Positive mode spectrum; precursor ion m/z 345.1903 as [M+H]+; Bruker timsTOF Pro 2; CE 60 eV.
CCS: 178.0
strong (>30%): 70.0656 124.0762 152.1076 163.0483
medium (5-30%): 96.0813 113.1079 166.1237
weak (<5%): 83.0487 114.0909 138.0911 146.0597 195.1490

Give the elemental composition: C16H23F3N4O. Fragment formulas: 163.0483 C6H6F3N2+; 152.1076 C9H14NO+; 124.0762 C7H10NO+; 113.1079 C6H13N2+; 70.0656 C4H8N+. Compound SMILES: O=C(NC1CCN(Cc2nccn2CC(F)(F)F)CC1)C1CCC1.
